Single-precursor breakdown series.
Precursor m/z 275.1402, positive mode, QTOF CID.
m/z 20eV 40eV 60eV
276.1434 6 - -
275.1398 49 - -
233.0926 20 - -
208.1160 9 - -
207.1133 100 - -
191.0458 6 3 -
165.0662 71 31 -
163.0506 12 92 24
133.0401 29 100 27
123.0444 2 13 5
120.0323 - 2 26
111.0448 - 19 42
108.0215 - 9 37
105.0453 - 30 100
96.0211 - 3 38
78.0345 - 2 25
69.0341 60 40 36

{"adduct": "[M+H]+", "fragments": "233.0926 C12H13N2O3+; 207.1133 C11H15N2O2+; 165.0662 C8H9N2O2+; 163.0506 C8H7N2O2+; 123.0444 C7H7O2+", "formula": "C15H18N2O3", "smiles": "CC(C)Oc1ccc(-c2noc(C3CC3)n2)cc1OC"}
